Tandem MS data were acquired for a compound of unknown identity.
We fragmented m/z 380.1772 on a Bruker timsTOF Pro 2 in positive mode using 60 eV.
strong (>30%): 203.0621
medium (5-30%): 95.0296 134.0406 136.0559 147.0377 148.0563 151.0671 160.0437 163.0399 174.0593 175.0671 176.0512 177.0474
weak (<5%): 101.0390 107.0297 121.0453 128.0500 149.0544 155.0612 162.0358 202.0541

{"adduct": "[M+H]+", "formula": "C22H22FN3O2", "groups": "amide, benzene ring, piperidine, pyrazole, aryl fluoride", "smiles": "Cc1c(C(=O)N2CCC(Oc3ccccc3)CC2)cnn1-c1ccc(F)cc1", "name": "1-[1-(4-fluorophenyl)-5-methyl-1H-pyrazole-4-carbonyl]-4-phenoxypiperidine"}
